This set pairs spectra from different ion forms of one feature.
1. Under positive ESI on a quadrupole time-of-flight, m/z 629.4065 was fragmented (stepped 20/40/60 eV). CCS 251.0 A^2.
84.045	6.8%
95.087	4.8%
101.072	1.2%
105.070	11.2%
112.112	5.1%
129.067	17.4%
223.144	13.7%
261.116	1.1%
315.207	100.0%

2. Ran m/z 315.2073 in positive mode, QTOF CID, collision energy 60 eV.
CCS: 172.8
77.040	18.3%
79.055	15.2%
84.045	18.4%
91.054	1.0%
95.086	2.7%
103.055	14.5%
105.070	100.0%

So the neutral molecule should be 314.1996 from 629.4065 as [2M+H]+, 314.2000 from 315.2073 as [M+H]+.
FORMULA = C19H26N2O2
FRAGMENTS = from the [M+H]+ precursor, 105.070 C8H9+; 103.055 C8H7+; 84.045 C4H6NO+; 79.055 C6H7+; 77.040 C6H5+
SMILES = Cc1ccccc1C1(CNC(=O)C2CCC(=O)N2)CCCCC1
